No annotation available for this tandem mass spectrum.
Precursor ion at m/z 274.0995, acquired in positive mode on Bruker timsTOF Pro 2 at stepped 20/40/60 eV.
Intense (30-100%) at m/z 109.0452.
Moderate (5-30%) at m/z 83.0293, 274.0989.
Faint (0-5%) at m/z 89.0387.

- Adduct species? [M+H]+
- Annotated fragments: 109.0452 C7H6F+
- Interpret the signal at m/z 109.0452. C7H6F+
- Fragment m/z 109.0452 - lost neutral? C7H7N3O2
- Which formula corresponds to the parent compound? C14H12FN3O2
- How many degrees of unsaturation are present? 10
- Which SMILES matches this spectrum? Cc1occc1-c1nnc(NCc2ccc(F)cc2)o1
- Record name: N-[(4-fluorophenyl)methyl]-5-(2-methylfuran-3-yl)-1,3,4-oxadiazol-2-amine
